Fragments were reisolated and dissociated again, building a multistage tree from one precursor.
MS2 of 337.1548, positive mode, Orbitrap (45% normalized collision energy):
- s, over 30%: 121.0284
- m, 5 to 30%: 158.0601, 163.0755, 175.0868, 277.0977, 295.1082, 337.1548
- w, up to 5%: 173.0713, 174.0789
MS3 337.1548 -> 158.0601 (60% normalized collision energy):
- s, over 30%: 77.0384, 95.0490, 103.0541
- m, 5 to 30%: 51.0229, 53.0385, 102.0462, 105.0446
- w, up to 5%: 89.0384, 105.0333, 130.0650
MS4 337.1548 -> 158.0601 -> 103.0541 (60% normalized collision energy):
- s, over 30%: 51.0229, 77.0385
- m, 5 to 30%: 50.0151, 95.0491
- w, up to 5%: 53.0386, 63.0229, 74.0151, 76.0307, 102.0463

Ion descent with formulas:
C20H21N2O3+ -(C10H13NO2)-> C10H8NO+ -(C2HNO)-> C8H7+
Question: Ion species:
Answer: [M+H]+
Question: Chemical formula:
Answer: C20H20N2O3
Question: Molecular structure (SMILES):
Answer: CC(C)Oc1ccc(C(=O)NCc2cncc(-c3ccoc3)c2)cc1
